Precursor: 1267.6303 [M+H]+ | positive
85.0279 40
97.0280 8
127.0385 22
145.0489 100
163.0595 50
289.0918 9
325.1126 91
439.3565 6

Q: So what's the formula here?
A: C60H98O28
Q: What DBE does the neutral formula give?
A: 12
Q: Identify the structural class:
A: Lipids and lipid-like molecules / Prenol lipids
Q: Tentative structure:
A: C(O)C1OC(OC2C(O)C(CO)OC(OC3C(O)C(CO)OC(OC4CCC5(C)C(CCC6(C)C5CC=C5C7CC(C)(C)CCC7(C(=O)OC7OC(CO)C(O)C(O)C7O)CCC56C)C4(C)C)C3OC3OC(CO)C(O)C(O)C3O)C2O)C(O)C(O)C1O
Q: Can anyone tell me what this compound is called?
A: Congmunoside X
Q: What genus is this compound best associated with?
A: Aralia
Q: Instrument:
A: Orbitrap ID-X
Q: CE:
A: NCE 20%
